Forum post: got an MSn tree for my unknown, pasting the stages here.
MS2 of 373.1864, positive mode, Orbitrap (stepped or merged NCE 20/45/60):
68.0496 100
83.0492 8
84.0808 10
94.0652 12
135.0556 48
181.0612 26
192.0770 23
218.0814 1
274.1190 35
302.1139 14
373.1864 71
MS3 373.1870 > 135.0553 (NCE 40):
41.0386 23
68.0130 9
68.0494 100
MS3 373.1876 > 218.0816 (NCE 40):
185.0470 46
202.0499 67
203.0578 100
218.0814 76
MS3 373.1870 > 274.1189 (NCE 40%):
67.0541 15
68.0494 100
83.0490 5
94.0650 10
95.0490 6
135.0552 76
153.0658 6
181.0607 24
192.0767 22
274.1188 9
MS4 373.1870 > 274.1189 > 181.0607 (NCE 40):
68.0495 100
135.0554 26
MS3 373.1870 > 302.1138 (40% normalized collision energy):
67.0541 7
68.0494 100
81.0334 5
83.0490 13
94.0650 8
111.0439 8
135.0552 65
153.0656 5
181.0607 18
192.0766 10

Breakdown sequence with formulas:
C19H25N4O4+ -(C12H18N2O3)-> C7H7N2O+
C19H25N4O4+ -(C7H13N3O)-> C12H12NO3+
C19H25N4O4+ -(C5H9NO)-> C14H16N3O3+ -(C6H7N)-> C8H9N2O3+
C19H25N4O4+ -(C4H9N)-> C15H16N3O4+
Q: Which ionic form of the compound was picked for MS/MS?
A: [M+H]+
Q: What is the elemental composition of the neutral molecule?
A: C19H24N4O4
Q: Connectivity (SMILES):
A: O=C(c1cc(=O)[nH]c(C2CC2)n1)N1CC2COCC2(C(=O)N2CCCC2)C1
